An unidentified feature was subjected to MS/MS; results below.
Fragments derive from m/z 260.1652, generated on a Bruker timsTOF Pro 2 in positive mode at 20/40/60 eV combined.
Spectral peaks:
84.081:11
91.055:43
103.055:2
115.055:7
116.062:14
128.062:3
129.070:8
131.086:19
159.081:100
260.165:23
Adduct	[M+H]+
Formula	C16H21NO2
Smiles	c12ccc(C(=O)N3CCCC3CO)cc1CCCC2
